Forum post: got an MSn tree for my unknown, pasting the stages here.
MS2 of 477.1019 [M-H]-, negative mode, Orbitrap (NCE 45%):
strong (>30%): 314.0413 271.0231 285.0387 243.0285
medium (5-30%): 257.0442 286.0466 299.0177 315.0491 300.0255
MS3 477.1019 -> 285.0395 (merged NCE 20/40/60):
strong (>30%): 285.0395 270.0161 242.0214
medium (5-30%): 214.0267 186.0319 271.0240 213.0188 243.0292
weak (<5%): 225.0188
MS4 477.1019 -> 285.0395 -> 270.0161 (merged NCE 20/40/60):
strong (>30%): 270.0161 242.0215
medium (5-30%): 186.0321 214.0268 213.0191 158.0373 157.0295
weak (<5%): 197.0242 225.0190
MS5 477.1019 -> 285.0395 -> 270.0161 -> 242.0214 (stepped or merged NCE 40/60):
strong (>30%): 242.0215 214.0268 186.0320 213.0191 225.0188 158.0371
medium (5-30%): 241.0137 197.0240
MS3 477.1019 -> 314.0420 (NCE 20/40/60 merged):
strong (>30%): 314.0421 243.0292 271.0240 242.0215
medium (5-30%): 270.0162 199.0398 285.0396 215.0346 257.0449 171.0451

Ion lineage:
C22H21O12- -(C7H12O6)-> C15H9O6- -(CH3)-> C14H6O6- -(CO)-> C13H6O5-
C22H21O12- -(C6H11O5)-> C16H10O7-
Question: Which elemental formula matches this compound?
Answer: C22H22O12
Question: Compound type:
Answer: Phenylpropanoids and polyketides > Flavonoids > Flavonoid glycosides
Question: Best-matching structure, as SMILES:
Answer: COc1cc(-c2oc3cc(O)cc(O)c3c(=O)c2OC2OC(CO)C(O)C(O)C2O)ccc1O
Question: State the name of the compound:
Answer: Isorhamnetin 3-galactoside
Question: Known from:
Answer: Ginkgo biloba, Brassica rapa, Anthyllis onobrychoides, Warburgia stuhlmannii, among others
